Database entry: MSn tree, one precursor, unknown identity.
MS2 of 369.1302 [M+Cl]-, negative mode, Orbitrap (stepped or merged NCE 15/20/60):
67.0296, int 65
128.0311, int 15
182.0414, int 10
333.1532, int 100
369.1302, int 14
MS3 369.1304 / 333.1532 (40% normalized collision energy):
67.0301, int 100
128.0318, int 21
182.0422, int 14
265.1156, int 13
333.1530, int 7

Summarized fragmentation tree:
C17H20ClF2N4O-, minus ClH gives C17H19F2N4O-
1. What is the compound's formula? C17H20F2N4O
2. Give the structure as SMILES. CC(C(=O)Nc1ccc(F)c(F)c1)N1CCCC(n2cccn2)C1
